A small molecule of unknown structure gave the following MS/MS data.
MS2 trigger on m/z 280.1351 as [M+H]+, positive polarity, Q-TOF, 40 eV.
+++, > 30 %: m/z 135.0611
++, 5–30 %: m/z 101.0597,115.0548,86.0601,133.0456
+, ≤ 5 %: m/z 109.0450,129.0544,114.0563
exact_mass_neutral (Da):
279.1271
Any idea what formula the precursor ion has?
C15H19FNO3+
Lost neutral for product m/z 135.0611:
C6H11NO3
Neutral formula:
C15H18FNO3
Tentative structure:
COC(=O)CCCC(=O)NC1CCc2ccc(F)cc21
